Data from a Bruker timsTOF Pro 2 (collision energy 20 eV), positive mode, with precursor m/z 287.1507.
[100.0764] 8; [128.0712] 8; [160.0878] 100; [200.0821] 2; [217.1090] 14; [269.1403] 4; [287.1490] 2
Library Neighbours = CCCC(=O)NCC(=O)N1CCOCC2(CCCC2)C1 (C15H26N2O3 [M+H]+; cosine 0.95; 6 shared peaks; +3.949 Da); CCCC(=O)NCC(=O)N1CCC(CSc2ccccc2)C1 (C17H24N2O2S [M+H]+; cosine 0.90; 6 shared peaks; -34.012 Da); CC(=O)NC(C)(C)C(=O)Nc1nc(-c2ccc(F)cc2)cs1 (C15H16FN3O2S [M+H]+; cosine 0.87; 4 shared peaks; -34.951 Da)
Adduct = [M+H]+
Formula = C15H18N4O2
Smiles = CCCC(=O)NCC(=O)Nc1ccn(-c2ccccc2)n1
